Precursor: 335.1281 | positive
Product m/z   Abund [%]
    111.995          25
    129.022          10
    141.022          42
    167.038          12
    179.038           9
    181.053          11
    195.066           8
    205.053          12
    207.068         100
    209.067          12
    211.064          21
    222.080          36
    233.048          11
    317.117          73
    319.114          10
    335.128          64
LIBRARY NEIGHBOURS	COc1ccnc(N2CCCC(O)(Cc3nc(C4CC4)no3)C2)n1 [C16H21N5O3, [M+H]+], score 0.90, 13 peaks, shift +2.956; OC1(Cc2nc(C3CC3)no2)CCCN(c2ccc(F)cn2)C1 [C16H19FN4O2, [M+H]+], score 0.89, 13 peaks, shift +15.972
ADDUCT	[M+H]+
FORMULA	C16H19ClN4O2
FRAGMENTS	317.117 C16H18ClN4O+; 207.068 C11H12ClN2+; 141.022 C6H6ClN2+
GROUPS	alcohol, pyridine, piperidine, aryl chloride
SMILES	OC1(Cc2nc(C3CC3)no2)CCCN(c2ccc(Cl)cn2)C1
INSTRUMENT	Bruker timsTOF Pro 2
COLLISION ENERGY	20/40/60 eV combined
